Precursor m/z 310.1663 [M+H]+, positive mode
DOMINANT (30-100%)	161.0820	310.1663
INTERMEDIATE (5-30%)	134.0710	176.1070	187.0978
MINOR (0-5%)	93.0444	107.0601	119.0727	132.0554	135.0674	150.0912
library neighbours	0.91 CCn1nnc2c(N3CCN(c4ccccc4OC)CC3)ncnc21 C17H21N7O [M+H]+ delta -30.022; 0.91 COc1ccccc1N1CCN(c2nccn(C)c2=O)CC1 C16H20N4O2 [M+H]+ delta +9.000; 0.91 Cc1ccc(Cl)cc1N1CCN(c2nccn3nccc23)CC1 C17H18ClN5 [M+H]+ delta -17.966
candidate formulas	C17H19N5O (+0.2 ppm), C9H20F5N5O (+0.7 ppm), C14H20FN5O2 (-3.5 ppm), C16H23NO5 (+4.5 ppm); 10 CHNOPSFCl formulas within 5 ppm
formula	C17H19N5O
precursor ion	C17H20N5O+
smiles	COc1cccc(N2CCN(c3nccn4nccc34)CC2)c1
instrument	Orbitrap ID-X
collision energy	NCE 20/30/60 merged
